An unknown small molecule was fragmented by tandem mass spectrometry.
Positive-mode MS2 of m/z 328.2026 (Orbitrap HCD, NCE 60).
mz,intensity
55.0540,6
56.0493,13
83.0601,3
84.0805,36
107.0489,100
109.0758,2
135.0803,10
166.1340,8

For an [M+H]+ ion, the uncharged species has mass 328.2026 - 1.0073 = 327.1953 Da.
The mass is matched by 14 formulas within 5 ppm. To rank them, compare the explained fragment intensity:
C16H26FN3O3 -1.5 ppm, 100%
C19H25N3O2 +2.0 ppm, 100%
C17H30NO3P -3.1 ppm, 92%
Candidate C19H25N3O2 preferred (+2.0 ppm, RDBE 9); candidates such as C16H26FN3O3 achieve the same coverage only with more heteroatom kinds.
What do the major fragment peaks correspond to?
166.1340 C9H16N3+, loss of C10H10O2
135.0803 C9H11O+, loss of C10H15N3O
107.0489 C7H7O+, loss of C12H19N3O; hydroxybenzyl
84.0805 C5H10N+, loss of C14H16N2O2; tetrahydropyridinium (piperidine type)
56.0493 C3H6N+, loss of C16H20N2O2
The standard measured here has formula C19H25N3O2 and structure CCOc1ccc(CC(=O)N2CCC(c3ccnn3C)CC2)cc1.
